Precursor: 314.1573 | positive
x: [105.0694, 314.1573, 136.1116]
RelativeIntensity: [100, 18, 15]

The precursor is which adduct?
[M+H]+
What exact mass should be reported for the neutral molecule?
313.1500
State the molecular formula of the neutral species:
C19H23NOS
Main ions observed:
136.1116 C9H14N+, 105.0694 C8H9+
How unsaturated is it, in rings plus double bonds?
9
Deduced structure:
Cc1cc(C)c(NC(=O)CSCc2ccccc2C)c(C)c1
Instrument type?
Orbitrap ID-X
Collision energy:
15% (normalized)
